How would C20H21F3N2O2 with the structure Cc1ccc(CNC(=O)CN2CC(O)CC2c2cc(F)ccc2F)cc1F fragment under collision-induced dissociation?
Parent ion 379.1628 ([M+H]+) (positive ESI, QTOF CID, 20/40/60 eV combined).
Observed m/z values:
≤ 5 %	72.0446 [C3H6NO+] 77.0388 [C6H5+] 141.0515 [C8H7F2+] 147.0613 182.0781 [C10H10F2N+]
5–30 %	103.0549 165.0524 167.0673 194.0783 239.1193 [C12H16FN2O2+] 361.1524 [C20H20F3N2O+]
> 30 %	123.0612 127.0361 212.0888 379.1636 [C20H22F3N2O2+]
